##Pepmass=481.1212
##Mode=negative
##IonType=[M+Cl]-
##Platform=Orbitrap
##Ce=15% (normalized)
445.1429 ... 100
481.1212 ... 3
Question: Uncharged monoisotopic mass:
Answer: 446.1521
Question: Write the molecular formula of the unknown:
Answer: C22H24ClFN4O3
Question: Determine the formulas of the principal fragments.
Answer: 445.1429 C22H23ClFN4O3-
Question: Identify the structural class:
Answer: Benzodiazines
Question: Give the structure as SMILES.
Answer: c12cc(OC)c(OCCCN3CCOCC3)cc1c(Nc1ccc(F)c(Cl)c1)ncn2
Question: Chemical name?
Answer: Gefitinib
